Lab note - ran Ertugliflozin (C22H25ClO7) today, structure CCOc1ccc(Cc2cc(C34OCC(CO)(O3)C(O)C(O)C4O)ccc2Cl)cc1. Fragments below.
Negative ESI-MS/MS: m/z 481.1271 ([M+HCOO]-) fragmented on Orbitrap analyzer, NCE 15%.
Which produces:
44.9978=1.000
303.0780=0.229
435.1198=0.689
481.1252=0.139
